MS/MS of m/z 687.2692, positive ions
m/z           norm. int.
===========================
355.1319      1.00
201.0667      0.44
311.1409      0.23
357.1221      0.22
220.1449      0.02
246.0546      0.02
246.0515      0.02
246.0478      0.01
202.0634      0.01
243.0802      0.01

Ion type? [2M+Na]+
What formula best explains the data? C14H24N2O5S
Rings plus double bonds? 4
Report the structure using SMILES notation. CS(=O)(=O)N1CCC(NC(=O)C2(C(=O)O)CCCCC2)CC1
Substance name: 1-[(1-methanesulfonylpiperidin-4-yl)carbamoyl]cyclohexane-1-carboxylic acid
Instrument: Bruker timsTOF Pro 2
Which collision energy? 20/40/60 eV combined
Collision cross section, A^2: 244.8
